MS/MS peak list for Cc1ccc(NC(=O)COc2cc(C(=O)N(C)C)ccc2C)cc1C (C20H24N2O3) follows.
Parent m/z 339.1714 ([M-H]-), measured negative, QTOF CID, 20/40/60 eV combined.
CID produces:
339.1713 22
281.1659 40
236.1060 2
221.1537 4
178.0871 100
176.0725 2
106.0422 12
Collision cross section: 197.4
